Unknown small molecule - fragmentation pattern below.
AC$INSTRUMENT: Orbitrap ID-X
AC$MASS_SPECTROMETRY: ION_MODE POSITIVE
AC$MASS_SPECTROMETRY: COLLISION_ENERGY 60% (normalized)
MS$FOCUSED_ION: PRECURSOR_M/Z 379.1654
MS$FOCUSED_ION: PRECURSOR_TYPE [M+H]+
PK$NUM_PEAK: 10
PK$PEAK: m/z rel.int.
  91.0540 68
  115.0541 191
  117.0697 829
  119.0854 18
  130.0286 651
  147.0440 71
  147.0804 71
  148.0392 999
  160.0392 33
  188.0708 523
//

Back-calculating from [M+H]+, 379.1654 - 1.0073 yields a neutral mass of 378.1581 Da.
How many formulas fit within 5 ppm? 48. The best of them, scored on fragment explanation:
C22H22N2O4 +0.4 ppm, 100%
C15H22N8O2S -1.4 ppm, 100%
C19H23FN2O5 -2.6 ppm, 100%
C17H23ClN6O2 +2.7 ppm, 100%
C16H23N6O3P +3.2 ppm, 100%
Tie-break: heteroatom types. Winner C22H22N2O4 (+0.4 ppm, RDBE 13); runner-up C15H22N8O2S needs more element kinds.
Taking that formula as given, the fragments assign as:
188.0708 C11H10NO2+, loss of C11H13NO2
148.0392 C8H6NO2+, loss of C14H17NO2
130.0286 C8H4NO+, loss of C14H19NO3
117.0697 C9H9+, loss of C13H14N2O4
115.0541 C9H7+, loss of C13H16N2O4
Fragment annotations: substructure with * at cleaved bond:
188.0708 *C(C)(C)N1C(=O)c2ccccc2C1=O
148.0392 *N1C(=O)c2ccccc2C1=O
Compound: CC(C)(C(=O)NCc1cccc2c1CCOC2)N1C(=O)c2ccccc2C1=O; Formula: C22H22N2O4
